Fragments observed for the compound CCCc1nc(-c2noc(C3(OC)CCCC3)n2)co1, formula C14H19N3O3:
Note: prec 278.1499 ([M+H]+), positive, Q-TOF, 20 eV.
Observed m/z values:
strong (>30%): 99.0807 246.1237
medium (5-30%): 67.0547 95.0494 152.0821
